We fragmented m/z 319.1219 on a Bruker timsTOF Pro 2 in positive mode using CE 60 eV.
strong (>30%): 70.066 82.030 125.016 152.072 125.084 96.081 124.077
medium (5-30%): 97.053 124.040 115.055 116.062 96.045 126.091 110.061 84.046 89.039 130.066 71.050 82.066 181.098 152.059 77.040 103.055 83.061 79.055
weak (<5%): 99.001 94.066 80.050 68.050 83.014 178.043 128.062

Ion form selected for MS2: [M+H]+
Formula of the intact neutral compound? C17H19ClN2O2
Give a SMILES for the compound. CCCc1nc(C)c(C(=O)N2CC(c3cccc(Cl)c3)C2)o1
